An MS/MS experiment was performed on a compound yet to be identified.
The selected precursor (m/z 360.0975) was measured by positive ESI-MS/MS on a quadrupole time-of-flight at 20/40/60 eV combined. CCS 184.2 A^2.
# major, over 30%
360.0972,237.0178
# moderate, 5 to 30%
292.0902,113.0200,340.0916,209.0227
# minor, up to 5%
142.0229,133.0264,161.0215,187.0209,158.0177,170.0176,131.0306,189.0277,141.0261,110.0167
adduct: [M+H]+
formula: C15H13F4N3O3
smiles: O=C(c1cc(OC(F)F)cc(OC(F)F)c1)N1CCCc2n[nH]cc21
name: 4-[3,5-bis(difluoromethoxy)benzoyl]-2H,4H,5H,6H,7H-pyrazolo[4,3-b]pyridine
